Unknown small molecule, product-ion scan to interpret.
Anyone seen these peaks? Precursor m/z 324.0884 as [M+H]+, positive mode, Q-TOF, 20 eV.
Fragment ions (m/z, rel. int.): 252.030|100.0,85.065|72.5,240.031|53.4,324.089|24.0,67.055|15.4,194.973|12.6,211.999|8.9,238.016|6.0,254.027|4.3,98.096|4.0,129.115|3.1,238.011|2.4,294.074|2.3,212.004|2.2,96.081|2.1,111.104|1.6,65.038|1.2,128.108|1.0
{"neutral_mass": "323.0803", "precursor_ion": "C13H17F3NO3S+", "fragments": "254.027 C11H9FNO3S+, 252.030 C9H9F3NO2S+, 240.031 C8H9F3NO2S+, 238.016 C8H7F3NO2S+, 211.999 C6H5F3NO2S+, 194.973 C6H2F3O2S+, 85.065 C5H9O+, 67.055 C5H7+", "formula": "C13H16F3NO3S", "rdbe": "5", "groups": "sulfonamide, benzene ring, aryl fluoride", "smiles": "CCN(CC1CCOC1)S(=O)(=O)c1cc(F)c(F)cc1F", "name": "N-ethyl-2,4,5-trifluoro-N-[(oxolan-3-yl)methyl]benzene-1-sulfonamide"}
